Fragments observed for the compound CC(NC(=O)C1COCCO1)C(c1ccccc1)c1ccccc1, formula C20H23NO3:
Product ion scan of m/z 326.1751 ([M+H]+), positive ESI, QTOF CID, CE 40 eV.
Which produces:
over 30%:
91.0553 [C7H7+],117.0709 [C9H9+]
5 to 30%:
115.0551 [C9H7+],167.0862 [C13H11+],195.1178 [C15H15+]
up to 5%:
87.0452 [C4H7O2+],134.0974 [C9H12N+],165.0707 [C13H9+]
Ion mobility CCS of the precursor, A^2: 178.2
